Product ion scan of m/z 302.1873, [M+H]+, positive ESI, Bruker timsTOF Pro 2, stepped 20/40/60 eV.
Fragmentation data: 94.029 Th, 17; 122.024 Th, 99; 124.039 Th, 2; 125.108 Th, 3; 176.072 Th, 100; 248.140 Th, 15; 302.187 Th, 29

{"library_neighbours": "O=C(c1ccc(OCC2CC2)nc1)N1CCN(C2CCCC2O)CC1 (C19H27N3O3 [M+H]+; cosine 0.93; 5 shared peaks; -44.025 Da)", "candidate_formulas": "C9H25ClFN7O (+2.4 ppm), C17H23N3O2 (+3.3 ppm), C12H23F4N3O (+7.6 ppm); 16 CHNOPSFCl formulas within 10 ppm", "formula": "C17H23N3O2", "smiles": "O=C(c1ccc(OCC2CC2)nc1)N1CCN(C2CC2)CC1"}
